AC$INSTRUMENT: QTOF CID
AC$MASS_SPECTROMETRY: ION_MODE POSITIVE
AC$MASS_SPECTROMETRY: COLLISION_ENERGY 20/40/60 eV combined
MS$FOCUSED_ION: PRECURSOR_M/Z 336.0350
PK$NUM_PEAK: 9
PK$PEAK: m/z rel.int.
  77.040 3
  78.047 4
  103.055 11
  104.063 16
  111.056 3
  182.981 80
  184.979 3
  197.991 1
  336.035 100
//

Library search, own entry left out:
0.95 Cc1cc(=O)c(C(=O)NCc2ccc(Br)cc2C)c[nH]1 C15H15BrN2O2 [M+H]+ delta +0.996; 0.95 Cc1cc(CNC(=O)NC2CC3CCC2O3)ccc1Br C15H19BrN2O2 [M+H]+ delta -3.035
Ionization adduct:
[M+H]+
Formula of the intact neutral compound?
C14H14BrN3O2
Key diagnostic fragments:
77.040 = phenyl
Functional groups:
amide, benzene ring, aryl bromide
Which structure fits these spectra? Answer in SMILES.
Cc1cccc(CNC(=O)c2ccc(=O)n(C)n2)c1Br
